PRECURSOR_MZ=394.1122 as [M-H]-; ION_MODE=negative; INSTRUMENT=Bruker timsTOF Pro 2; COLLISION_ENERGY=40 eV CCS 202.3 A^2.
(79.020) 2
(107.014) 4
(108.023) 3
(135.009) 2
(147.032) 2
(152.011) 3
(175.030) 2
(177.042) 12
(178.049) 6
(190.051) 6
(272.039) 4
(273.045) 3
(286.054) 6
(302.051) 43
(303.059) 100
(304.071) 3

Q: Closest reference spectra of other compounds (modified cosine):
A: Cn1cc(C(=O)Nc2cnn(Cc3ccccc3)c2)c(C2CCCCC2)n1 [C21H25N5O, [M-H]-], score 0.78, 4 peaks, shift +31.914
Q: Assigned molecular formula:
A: C22H21NO4S
Q: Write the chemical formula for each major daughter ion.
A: 302.051 C15H12NO4S-, 178.049 C9H8NO3-, 177.042 C9H7NO3-
Q: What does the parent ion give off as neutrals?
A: C7H8 (toluene) to 302.051
Q: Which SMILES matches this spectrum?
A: O=C(c1cc(OCc2ccccc2)ccc1O)N1CCOC(c2ccsc2)C1
